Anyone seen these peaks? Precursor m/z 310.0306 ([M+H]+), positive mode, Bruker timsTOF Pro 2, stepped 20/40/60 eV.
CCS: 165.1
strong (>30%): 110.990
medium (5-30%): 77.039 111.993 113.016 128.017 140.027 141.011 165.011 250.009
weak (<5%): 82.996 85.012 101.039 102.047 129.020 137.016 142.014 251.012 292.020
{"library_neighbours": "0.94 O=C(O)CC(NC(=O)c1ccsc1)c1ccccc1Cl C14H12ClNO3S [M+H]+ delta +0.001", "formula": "C14H12ClNO3S", "rdbe": "9", "groups": "carboxylic acid; amide; benzene ring; thiophene; aryl chloride", "smiles": "c1ccc(Cl)c(C(CC(=O)O)NC(=O)c2cccs2)c1"}
